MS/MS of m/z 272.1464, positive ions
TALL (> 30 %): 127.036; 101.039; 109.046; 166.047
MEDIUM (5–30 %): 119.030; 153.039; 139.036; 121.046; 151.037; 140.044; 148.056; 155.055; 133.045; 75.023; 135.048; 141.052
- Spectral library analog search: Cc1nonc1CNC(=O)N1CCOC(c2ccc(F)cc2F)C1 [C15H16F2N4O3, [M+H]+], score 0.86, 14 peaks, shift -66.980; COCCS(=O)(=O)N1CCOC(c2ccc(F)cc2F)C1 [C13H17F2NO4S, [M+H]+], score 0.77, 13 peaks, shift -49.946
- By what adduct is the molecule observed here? [M+H]+
- Candidate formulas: C11H20F3NO3 (-1.5 ppm), C14H19F2NO2 (+2.7 ppm), C7H22N5O4P (-6.7 ppm), C9H22FN3O3S (+9.3 ppm); 14 CHNOPSFCl formulas within 10 ppm
- Elemental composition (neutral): C14H19F2NO2
- Write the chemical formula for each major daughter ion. 166.047 C9H6F2N+, 127.036 C7H5F2+, 101.039 C8H5+
- Rings/DBs: 5
- SMILES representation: CCC(O)CN1CCOC(c2ccc(F)cc2F)C1
- What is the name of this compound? 1-[2-(2,4-difluorophenyl)morpholin-4-yl]butan-2-ol
- MS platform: Bruker timsTOF Pro 2
- Energy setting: 60 eV
- Collision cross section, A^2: 160.9
